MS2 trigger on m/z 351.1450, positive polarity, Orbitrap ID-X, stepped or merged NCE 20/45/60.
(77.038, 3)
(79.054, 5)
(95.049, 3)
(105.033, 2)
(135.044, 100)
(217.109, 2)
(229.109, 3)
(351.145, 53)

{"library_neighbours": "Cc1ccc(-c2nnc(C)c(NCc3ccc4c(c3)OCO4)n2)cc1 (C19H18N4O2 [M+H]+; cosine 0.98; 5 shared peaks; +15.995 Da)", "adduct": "[M+H]+", "candidate_formulas": "C19H18N4O3 (-0.5 ppm), C16H22ClF3N2O (+1.3 ppm), C18H22O7 (+3.3 ppm); 36 CHNOPSFCl formulas within 5 ppm", "formula": "C19H18N4O3", "fragments": "135.044 C8H7O2+, 79.054 C6H7+", "diagnostic_ions": "135.044 = methylenedioxybenzyl or methoxybenzoyl, 77.038 = phenyl", "smiles": "Nc1nc(NCc2ccc3c(c2)OCO3)cc(-c2cccc(OC)c2)n1"}
